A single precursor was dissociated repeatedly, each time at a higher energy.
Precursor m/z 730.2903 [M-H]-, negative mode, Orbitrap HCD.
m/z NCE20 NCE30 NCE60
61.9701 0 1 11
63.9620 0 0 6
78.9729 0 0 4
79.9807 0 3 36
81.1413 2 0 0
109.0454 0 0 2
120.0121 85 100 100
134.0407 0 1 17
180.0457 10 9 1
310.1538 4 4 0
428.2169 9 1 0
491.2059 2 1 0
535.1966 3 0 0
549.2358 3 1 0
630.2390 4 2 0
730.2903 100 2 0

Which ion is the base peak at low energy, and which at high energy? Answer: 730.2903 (C35H45FN5O9S-) and 120.0121 (C3H6NO2S-), respectively.
{"formula": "C35H46FN5O9S", "smiles": "CC(C)(C)OC(=O)NC1CCCCCC=CC2CC2(C(=O)NS(=O)(=O)C2CC2)NC(=O)C2CC(OC(=O)N3Cc4cccc(F)c4C3)CN2C1=O", "name": "Danoprevir"}
